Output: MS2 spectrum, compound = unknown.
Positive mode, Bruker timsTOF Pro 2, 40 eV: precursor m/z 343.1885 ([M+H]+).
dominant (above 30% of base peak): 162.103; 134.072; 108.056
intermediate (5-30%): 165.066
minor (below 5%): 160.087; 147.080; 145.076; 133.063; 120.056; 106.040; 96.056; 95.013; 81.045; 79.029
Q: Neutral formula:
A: C17H22N6O2
Q: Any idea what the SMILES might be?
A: CCCn1nc(C(=O)NC2CCN(c3ncccn3)CC2)ccc1=O
Q: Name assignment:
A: 6-oxo-1-propyl-N-[1-(pyrimidin-2-yl)piperidin-4-yl]-1,6-dihydropyridazine-3-carboxamide
